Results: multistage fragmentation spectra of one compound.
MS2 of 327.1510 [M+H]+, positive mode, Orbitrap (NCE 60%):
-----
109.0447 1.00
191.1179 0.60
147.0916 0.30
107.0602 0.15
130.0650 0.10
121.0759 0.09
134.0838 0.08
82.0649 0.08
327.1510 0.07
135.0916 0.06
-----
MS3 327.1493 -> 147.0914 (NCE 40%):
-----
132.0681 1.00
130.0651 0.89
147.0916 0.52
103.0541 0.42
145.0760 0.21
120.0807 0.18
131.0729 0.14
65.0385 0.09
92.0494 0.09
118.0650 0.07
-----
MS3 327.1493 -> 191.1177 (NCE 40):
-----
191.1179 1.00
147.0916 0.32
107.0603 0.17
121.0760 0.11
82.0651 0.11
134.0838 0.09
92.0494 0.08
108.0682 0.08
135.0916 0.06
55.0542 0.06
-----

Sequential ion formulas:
C19H20FN2O2+ -(C10H9FO2)-> C9H11N2+
C19H20FN2O2+ -(C8H5FO)-> C11H15N2O+
1. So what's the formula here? C19H19FN2O2
2. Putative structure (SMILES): O=C(Cc1ccc(F)cc1)Nc1ccc(N2CCCCC2=O)cc1
3. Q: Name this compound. 2-(4-fluorophenyl)-N-[4-(2-oxopiperidin-1-yl)phenyl]acetamide
